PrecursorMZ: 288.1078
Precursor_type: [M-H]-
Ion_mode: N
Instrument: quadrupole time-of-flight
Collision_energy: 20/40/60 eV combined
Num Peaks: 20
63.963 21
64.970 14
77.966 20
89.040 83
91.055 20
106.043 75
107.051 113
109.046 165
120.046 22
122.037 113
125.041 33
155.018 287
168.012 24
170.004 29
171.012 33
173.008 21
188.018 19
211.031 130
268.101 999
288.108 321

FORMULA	C13H20FNO3S
SMILES	CC(C)(C)C(CO)NS(=O)(=O)c1cccc(C)c1F
